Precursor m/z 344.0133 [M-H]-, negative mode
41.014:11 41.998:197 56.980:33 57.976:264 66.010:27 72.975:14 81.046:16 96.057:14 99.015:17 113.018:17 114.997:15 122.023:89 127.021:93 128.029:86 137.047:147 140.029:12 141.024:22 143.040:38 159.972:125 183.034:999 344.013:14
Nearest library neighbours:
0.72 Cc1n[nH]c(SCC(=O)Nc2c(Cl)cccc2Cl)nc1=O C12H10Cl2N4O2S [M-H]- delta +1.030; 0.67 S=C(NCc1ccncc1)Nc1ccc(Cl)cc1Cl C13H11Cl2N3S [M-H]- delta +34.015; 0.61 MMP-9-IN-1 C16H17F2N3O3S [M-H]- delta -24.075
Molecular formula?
C12H13Cl2N5OS
Canonical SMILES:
C(Sc1nnc(CC)n1N)C(=O)Nc1cc(Cl)cc(Cl)c1
Instrument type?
Orbitrap ID-X, MSn scans merged into one pseudo-MS2
Which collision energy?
merged NCE 20/30/40/60
